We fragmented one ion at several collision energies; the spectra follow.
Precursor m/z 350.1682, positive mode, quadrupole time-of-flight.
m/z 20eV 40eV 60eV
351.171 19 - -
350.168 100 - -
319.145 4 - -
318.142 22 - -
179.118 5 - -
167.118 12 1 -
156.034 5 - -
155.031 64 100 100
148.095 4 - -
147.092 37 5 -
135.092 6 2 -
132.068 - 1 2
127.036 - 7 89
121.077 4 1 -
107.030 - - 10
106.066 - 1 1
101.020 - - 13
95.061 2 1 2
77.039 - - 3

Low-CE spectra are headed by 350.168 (C18H22F2N3O2+); high-CE spectra are headed by 155.031 (C8H5F2O+).
Adduct: [M+H]+
Fragments: 318.142 C17H18F2N3O+, 167.118 C9H15N2O+, 155.031 C8H5F2O+, 147.092 C9H11N2+, 127.036 C7H5F2+, 107.030 C7H4F+
Formula: C18H21F2N3O2
Smiles: c1(C)cc(C(=O)N2CC(COC)C(c3cnn(C)c3)C2)c(F)cc1F
